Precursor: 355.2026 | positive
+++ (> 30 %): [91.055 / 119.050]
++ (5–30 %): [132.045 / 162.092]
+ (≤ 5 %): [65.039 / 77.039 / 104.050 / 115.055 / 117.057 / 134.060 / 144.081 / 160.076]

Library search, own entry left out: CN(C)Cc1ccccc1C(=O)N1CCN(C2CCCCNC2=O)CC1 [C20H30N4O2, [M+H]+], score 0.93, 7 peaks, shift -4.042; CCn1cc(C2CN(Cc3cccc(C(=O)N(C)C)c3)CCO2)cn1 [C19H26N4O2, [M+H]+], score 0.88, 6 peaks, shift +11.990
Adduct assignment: [M+H]+
Determine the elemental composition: C21H26N2O3
For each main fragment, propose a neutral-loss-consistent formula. 162.092 C10H12NO+, 132.045 C8H6NO+, 119.050 C8H7O+, 104.050 C7H6N+, 91.055 C7H7+
Resolved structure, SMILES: N(C)(C)Cc1ccccc1C(=O)N1CCOC(c2cccc(OC)c2)C1
Instrument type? Bruker timsTOF Pro 2
CE: 60 eV
Collision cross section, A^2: 182.3
